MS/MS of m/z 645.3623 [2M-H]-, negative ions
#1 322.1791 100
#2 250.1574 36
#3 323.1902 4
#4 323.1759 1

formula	C16H25N3O4
fragments	322.1791 C16H24N3O4-, 250.1574 C13H20N3O2-
smiles	CC(C)(C)n1cc(C(=O)N(CCC(=O)O)C2CCOCC2)cn1
instrument	Bruker timsTOF Pro 2
collision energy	40 eV
ccs	258.7
